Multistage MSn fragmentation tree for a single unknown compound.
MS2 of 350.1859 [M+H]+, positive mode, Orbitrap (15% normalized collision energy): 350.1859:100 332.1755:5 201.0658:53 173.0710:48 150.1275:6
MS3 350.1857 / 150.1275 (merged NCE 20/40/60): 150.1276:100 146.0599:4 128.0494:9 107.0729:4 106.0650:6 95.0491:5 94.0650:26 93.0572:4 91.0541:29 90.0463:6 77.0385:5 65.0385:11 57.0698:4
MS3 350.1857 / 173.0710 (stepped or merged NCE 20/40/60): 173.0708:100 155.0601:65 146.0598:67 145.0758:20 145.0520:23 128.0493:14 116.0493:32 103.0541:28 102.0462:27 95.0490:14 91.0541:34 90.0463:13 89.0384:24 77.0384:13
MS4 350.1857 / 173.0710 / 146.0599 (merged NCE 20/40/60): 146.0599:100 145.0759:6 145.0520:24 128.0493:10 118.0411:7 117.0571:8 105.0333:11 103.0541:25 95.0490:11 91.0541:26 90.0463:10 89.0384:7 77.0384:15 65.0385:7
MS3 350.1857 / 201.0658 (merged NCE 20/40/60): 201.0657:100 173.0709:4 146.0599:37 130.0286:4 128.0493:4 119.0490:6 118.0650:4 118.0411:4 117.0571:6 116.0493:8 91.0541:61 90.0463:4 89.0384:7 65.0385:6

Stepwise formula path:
C21H24N3O2+, minus C11H8N2O2 gives C10H16N+
C21H24N3O2+, minus C11H15NO gives C10H9N2O+, minus CHN gives C9H8NO+
C21H24N3O2+, minus C10H15N gives C11H9N2O2+
Identify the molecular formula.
C21H23N3O2
Annotated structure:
c1cc(CCCC)ccc1NC(=O)Cc1nn(C)c(=O)c2ccccc12
